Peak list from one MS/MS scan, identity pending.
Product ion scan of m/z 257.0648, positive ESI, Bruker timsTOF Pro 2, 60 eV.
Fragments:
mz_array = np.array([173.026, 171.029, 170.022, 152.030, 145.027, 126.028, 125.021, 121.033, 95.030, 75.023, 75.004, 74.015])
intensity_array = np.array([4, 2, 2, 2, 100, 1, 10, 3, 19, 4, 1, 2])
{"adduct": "[M+H]+", "formula": "C10H7F3N4O", "smiles": "O=C(Nc1nnc[nH]1)c1cccc(C(F)(F)F)c1"}
